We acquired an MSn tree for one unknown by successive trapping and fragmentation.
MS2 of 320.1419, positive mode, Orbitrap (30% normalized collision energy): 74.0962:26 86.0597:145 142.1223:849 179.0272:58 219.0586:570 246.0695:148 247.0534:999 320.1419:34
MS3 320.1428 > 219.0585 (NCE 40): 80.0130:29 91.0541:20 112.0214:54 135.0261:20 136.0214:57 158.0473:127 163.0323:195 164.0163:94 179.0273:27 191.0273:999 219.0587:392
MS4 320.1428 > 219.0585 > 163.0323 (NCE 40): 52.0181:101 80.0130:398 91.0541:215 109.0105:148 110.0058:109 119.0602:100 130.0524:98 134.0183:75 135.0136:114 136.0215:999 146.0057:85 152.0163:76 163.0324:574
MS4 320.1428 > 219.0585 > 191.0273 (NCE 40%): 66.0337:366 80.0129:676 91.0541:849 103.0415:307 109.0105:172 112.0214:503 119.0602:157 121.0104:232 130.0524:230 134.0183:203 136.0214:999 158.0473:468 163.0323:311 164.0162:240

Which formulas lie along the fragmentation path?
C16H22N3O2S+ -(C5H11NO)-> C11H11N2OS+ -(C3H4O)-> C8H7N2S+
C16H22N3O2S+ -(C5H11NO)-> C11H11N2OS+ -(C2H4)-> C9H7N2OS+
1. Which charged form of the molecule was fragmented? [M+H]+
2. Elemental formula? C16H21N3O2S
3. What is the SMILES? CCC(C)NC(=O)CCCn1nc(-c2cccs2)ccc1=O
